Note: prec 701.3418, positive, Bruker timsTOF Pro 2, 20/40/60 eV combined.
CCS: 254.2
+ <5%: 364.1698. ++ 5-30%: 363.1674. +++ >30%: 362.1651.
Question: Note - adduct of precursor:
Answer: [2M+Na]+
Question: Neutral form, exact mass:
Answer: 339.1758
Question: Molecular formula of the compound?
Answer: C17H23F2N3O2
Question: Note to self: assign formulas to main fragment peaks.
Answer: 362.1651 C17H23F2N3NaO2+
